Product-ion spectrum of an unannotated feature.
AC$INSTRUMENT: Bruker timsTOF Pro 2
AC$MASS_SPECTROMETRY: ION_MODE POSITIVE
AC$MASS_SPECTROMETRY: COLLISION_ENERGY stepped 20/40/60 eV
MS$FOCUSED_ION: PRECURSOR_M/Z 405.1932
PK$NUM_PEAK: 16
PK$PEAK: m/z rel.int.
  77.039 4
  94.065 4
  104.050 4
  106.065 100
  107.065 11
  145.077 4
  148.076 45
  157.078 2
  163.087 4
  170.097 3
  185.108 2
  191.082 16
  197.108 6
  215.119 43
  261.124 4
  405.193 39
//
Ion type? [M+H]+. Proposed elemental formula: C23H24N4O3. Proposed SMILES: CC(=O)Nc1ccc(CNC(=O)C2CCOC2c2cnn(-c3ccccc3)c2)cc1. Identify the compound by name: (2S,3S)-N-[(4-acetamidophenyl)methyl]-2-(1-phenyl-1H-pyrazol-4-yl)oxolane-3-carboxamide.
